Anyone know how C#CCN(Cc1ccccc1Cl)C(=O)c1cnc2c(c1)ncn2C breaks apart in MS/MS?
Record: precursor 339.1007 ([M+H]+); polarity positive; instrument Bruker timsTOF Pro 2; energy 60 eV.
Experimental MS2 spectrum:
+++ [over 30%]: 133.064
++ [5 to 30%]: 92.037 106.053 125.015 131.061 132.056 132.069 145.076 158.072 159.068 185.083 263.093
